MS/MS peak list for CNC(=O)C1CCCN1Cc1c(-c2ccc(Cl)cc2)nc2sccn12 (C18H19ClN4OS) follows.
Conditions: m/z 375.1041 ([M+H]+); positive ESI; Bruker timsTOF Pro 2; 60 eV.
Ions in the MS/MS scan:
peak 70.066 I=58
peak 185.030 I=74
peak 200.041 I=116
peak 211.033 I=999
peak 219.999 I=295
peak 235.010 I=179
peak 247.010 I=153
